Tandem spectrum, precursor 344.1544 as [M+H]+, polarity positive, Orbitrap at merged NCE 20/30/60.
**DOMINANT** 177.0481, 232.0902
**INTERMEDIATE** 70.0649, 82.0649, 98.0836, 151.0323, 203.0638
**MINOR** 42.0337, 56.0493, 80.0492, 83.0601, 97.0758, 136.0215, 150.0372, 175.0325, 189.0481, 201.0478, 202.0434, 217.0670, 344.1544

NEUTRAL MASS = 343.1467
FRAGMENTS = 232.0902 C12H14N3S+; 203.0638 C11H11N2S+; 177.0481 C9H9N2S+; 98.0836 C5H10N2+; 82.0649 C5H8N+
FORMULA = C17H21N5OS
RDBE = 10
SMILES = CC(C)c1noc(CN2CCN(c3nsc4ccccc34)CC2)n1
